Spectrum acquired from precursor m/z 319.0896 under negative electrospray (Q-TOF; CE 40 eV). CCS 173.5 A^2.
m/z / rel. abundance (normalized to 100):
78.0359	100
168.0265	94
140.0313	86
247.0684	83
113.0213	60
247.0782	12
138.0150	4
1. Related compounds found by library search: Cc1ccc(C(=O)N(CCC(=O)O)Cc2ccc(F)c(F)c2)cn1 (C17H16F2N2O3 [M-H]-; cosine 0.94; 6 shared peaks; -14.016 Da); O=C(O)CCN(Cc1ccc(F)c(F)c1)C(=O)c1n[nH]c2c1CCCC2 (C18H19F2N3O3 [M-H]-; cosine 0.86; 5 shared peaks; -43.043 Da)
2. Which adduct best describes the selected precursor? [M-H]-
3. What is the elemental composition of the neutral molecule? C16H14F2N2O3
4. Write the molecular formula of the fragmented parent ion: C16H13F2N2O3-
5. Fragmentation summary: 247.0684 C13H9F2N2O-; 168.0265 C8H4F2NO-; 140.0313 C7H4F2N-
6. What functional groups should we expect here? carboxylic acid, amide, benzene ring, pyridine, aryl fluoride
7. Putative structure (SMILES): O=C(O)CCN(Cc1ccc(F)c(F)c1)C(=O)c1cccnc1
